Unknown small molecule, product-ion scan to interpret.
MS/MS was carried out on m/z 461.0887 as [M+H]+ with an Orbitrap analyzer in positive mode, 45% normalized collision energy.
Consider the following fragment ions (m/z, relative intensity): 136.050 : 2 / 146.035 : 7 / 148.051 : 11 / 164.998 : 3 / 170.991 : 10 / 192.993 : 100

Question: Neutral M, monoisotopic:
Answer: 460.0817
Question: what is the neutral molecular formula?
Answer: C21H15F3N4O3S
Question: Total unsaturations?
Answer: 15
Question: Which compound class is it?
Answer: Benzenoids > Benzene and substituted derivatives > Trifluoromethylbenzenes
Question: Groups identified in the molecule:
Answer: amide, sulfone, benzene ring, pyridine, pyrazole, trifluoromethyl
Question: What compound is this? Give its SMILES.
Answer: O=C(NCc1ccc(S(=O)(=O)c2cccc(C(F)(F)F)c2)cc1)c1cnc2[nH]ncc2c1
